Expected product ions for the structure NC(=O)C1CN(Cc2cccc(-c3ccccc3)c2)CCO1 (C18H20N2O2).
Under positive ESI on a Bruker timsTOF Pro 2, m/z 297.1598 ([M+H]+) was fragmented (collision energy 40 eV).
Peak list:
mz | int
---: | ---:
151.0552 | 2
152.0625 | 21
165.0706 | 19
167.0862 | 100
